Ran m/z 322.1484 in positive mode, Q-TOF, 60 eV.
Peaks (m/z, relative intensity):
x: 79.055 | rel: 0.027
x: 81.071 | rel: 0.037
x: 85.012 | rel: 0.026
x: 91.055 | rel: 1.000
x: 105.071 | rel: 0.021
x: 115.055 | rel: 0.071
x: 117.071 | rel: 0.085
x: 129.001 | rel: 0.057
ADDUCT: [M+H]+
NEUTRAL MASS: 321.1399
FRAGMENTS: 117.071 C9H9+, 115.055 C9H7+, 91.055 C7H7+
DIAGNOSTIC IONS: 91.055 = benzyl/tropylium
FORMULA: C17H23NO3S
RDBE: 7
GROUPS: amide, benzene ring
SMILES: O=C(NC1CCC(c2ccccc2)CC1)C1CCS(=O)(=O)C1
NAME: 1,1-dioxo-N-(4-phenylcyclohexyl)-1lambda6-thiolane-3-carboxamide
